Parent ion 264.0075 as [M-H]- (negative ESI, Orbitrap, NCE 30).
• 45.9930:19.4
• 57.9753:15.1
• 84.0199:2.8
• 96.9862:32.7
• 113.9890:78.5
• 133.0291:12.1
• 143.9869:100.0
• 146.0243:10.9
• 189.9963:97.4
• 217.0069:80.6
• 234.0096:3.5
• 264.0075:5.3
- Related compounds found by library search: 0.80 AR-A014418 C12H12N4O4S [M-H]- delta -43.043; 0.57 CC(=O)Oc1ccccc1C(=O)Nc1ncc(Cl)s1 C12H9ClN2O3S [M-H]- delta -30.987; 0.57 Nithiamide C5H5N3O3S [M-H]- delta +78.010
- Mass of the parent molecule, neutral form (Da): 265.0157
- What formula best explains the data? C10H7N3O4S
- Mass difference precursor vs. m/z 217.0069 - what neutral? HNO2
- Which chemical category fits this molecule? Benzene and substituted derivatives / Benzoic acids and derivatives
- Record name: Tizoxanide
- SMILES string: [O-][N+](=O)c1cnc(NC(=O)c2ccccc2O)s1
